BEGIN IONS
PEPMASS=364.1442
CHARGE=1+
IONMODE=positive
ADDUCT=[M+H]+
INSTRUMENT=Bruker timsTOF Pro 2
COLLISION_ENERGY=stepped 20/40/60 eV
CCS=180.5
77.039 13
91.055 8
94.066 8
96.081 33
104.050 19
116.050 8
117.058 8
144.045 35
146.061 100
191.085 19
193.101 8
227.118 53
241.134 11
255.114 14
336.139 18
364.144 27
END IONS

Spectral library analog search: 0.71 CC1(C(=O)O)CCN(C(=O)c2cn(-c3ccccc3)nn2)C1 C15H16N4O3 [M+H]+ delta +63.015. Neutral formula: C16H21N5O3S. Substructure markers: 77.039 = phenyl. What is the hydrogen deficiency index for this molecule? 9. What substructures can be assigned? amide, sulfonamide, benzene ring, piperidine. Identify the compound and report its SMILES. CS(=O)(=O)NCC1CCCN(C(=O)c2cn(-c3ccccc3)nn2)C1.
